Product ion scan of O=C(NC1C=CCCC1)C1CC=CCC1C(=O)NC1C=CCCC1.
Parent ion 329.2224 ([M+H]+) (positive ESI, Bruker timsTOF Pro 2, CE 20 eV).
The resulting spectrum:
above 30% of base peak | 232.1337 152.0715
5-30% | 329.2226 81.0702
below 5% | 249.1601
Ion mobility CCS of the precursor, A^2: 187.5
